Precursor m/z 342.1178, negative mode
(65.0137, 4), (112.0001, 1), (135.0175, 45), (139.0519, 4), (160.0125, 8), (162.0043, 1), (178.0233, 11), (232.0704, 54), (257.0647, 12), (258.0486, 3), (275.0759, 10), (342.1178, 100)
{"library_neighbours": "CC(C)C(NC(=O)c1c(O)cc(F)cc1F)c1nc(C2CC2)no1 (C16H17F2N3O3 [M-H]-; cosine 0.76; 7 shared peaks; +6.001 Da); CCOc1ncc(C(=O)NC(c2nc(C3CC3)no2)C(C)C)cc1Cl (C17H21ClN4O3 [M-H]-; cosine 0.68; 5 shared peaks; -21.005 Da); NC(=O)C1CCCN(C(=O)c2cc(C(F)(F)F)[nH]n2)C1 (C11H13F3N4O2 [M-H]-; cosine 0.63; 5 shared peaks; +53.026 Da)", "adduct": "[M-H]-", "formula": "C14H16F3N5O2", "fragments": "232.0704 C9H9F3N3O-; 178.0233 C5H3F3N3O-; 160.0125 C5HF3N3-; 135.0175 C4H2F3N2-; 65.0137 C3HN2-", "groups": "amide; pyrazole; trifluoromethyl", "smiles": "CC(C)C(NC(=O)c1cc(C(F)(F)F)n[nH]1)c1nc(C2CC2)no1", "instrument": "Bruker timsTOF Pro 2", "collision_energy": "stepped 20/40/60 eV", "ccs": "195.8"}
